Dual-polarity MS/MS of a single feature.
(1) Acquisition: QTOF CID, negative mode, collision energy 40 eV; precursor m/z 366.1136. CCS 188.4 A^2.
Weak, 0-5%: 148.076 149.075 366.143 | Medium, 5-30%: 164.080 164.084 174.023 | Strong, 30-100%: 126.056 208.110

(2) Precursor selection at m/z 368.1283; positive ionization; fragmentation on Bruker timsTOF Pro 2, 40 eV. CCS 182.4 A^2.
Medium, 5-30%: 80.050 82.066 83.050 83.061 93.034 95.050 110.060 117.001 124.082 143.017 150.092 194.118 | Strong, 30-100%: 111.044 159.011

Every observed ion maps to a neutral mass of 367.1209 from 366.1136 as [M-H]-; 367.1210 from 368.1283 as [M+H]+.
- Which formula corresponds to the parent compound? C16H21N3O5S
- Peak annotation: from the [M+H]+ precursor, 159.011 C6H7O3S+, 143.017 C6H7O2S+, 95.050 C6H7O+, 83.050 C5H7O+, 82.066 C5H8N+
- Tentative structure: Cc1cc(S(=O)(=O)NCC2CCC(c3nc(C4CC4)no3)O2)c(C)o1
